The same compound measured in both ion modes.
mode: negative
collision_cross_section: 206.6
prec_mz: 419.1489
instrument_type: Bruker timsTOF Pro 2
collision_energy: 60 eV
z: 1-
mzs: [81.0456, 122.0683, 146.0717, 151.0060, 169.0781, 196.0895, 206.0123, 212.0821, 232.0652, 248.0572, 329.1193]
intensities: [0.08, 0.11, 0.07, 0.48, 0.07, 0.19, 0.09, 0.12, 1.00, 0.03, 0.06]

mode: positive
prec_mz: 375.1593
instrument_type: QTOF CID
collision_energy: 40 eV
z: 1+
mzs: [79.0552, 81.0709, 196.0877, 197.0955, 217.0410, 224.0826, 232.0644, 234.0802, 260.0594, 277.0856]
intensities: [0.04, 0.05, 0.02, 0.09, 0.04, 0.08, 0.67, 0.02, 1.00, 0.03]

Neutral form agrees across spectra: 374.1507 from 419.1489 as [M+HCOO]-; 374.1520 from 375.1593 as [M+H]+.
- Anyone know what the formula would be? C19H23ClN4O2
- Exercise: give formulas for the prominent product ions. from the [M+H]+ precursor, 260.0594 C13H11ClN3O+, 232.0644 C12H11ClN3+, 224.0826 C13H10N3O+, 217.0410 C13H10ClO+, 81.0709 C6H9+
- Annotated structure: Cc1cc(C)nc(Nc2ccc(Cl)c(C(=O)NCCC3CC(O)C3)c2)n1
